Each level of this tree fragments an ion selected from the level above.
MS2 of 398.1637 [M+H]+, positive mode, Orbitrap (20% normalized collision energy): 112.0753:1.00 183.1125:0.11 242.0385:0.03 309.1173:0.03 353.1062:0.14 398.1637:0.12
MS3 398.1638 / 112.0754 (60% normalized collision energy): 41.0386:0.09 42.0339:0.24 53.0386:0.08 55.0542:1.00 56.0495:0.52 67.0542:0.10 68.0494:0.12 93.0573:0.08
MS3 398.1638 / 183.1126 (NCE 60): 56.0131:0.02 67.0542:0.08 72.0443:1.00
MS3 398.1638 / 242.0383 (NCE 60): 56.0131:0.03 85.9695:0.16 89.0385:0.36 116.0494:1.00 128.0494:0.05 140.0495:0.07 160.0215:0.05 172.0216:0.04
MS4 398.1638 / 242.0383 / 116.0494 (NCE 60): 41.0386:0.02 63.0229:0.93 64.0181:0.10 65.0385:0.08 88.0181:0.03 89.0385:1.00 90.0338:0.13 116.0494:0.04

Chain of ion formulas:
C20H24N5O2S+, minus C14H14N4OS gives C6H10NO+
C20H24N5O2S+, minus C11H9N3S gives C9H15N2O2+
C20H24N5O2S+, minus C8H16N2O gives C12H8N3OS+, minus C4H2N2OS gives C8H6N+
FORMULA: C20H23N5O2S
SMILES: CN(C)C(=O)N1CCC(C(=O)Nc2ncc(Cc3ccc(C#N)cc3)s2)CC1
